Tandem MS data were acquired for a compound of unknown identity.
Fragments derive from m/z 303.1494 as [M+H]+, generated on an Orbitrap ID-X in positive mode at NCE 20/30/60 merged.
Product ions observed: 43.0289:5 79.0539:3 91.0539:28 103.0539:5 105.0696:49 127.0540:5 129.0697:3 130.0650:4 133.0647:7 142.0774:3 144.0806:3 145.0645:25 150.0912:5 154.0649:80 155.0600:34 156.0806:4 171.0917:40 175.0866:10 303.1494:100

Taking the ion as [M+H]+, the neutral mass is 303.1494 - 1.0073 = 302.1421 Da.
Entry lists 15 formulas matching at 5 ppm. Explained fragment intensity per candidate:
C20H18N2O +0.7 ppm, 100%
C7H17F3N8O2 -1.8 ppm, 89%
C10H16F2N8O +2.0 ppm, 88%
C17H19FN2O2 -3.1 ppm, 100%
C8H21F2N6O2P -3.5 ppm, 72%
Tie-break: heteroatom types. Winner C20H18N2O (+0.7 ppm, RDBE 13); runner-up C17H19FN2O2 needs more element kinds.
Diagnostic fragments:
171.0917 C11H11N2+, loss of C9H8O
155.0600 C10H7N2+, loss of C10H12O
154.0649 C11H8N+, loss of C9H11NO
105.0696 C8H9+, loss of C12H10N2O
91.0539 C7H7+, loss of C13H12N2O; benzyl/tropylium
Interpreted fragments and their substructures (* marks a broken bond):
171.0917 *NN=Cc1cccc2ccccc12
154.0649 *N=Cc1cccc2ccccc12
105.0696 *CCc1ccccc1
91.0539 *Cc1ccccc1
Final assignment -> N'-(1-naphthylmethylene)-3-phenylpropanohydrazide, C20H18N2O, O=C(CCc1ccccc1)NN=Cc1cccc2ccccc12
